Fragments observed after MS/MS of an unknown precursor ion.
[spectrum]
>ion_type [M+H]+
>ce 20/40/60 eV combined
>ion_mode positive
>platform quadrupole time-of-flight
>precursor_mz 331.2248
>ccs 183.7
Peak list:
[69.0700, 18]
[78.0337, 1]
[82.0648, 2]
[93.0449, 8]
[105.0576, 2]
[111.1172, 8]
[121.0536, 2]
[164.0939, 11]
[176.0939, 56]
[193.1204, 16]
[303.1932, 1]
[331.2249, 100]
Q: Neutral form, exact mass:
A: 330.2168
Q: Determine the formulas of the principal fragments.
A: 193.1204 C8H13N6+, 176.0939 C8H10N5+, 69.0700 C5H9+
Q: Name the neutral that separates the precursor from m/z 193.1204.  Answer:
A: C9H14O
Q: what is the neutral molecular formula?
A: C17H26N6O
Q: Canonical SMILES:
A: CC(C)CC1(C(=O)NCc2nnc3ccc(N(C)C)nn23)CCC1
Q: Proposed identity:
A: N-{[6-(dimethylamino)-[1,2,4]triazolo[4,3-b]pyridazin-3-yl]methyl}-1-(2-methylpropyl)cyclobutane-1-carboxamide
